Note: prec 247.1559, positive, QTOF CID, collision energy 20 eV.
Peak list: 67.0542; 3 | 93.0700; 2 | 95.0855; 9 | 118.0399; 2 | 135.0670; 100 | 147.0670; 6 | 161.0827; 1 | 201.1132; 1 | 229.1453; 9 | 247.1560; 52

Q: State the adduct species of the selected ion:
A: [M+H]+
Q: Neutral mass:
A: 246.1481
Q: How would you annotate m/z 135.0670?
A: C6H7N4+
Q: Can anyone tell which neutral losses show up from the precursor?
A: H2O (water) to 229.1453
Q: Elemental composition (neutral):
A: C13H18N4O
Q: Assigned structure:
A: N#Cc1ccc(NC(CO)CC2CCC2)nc1N
Q: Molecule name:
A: 2-amino-6-[(1-cyclobutyl-3-hydroxypropan-2-yl)amino]pyridine-3-carbonitrile
